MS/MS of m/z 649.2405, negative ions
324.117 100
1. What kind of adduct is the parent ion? [2M-H]-
2. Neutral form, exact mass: 325.1238
3. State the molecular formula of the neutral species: C15H17F2N3O3
4. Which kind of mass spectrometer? Bruker timsTOF Pro 2
5. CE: 20 eV
6. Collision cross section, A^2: 231.8
